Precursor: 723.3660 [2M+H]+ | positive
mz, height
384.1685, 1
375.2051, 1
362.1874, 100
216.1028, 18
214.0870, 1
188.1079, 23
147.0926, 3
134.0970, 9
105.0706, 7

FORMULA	C22H23N3O2
GROUPS	lactam; benzene ring
NAME	4-[3-(4-ethylphenyl)-1,2,4-oxadiazol-5-yl]-1-(2-phenylethyl)pyrrolidin-2-one
SMILES	CCc1ccc(-c2noc(C3CC(=O)N(CCc4ccccc4)C3)n2)cc1
INSTRUMENT	Bruker timsTOF Pro 2
COLLISION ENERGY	40 eV
CCS	264.9
